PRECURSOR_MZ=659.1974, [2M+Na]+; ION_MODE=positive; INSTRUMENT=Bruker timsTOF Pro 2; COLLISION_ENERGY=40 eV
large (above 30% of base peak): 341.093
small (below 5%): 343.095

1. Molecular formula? C16H18N2O3S
